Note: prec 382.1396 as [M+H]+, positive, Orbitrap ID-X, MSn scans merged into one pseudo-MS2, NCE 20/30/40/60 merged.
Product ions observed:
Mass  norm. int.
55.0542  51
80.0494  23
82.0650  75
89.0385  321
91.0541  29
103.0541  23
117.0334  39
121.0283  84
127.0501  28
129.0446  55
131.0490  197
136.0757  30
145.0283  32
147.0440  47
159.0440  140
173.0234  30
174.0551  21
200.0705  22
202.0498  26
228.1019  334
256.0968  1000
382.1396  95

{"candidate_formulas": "C20H19N3O5 (-0.4 ppm), C13H25ClN5O4P (-2.5 ppm), C21H15N7O (-3.9 ppm); 53 CHNOPSFCl formulas within 5 ppm", "formula": "C20H19N3O5", "precursor_ion": "C20H20N3O5+", "smiles": "COc1cncc(OC2CCCN(C(=O)c3cc(=O)c4ccccc4o3)C2)n1"}
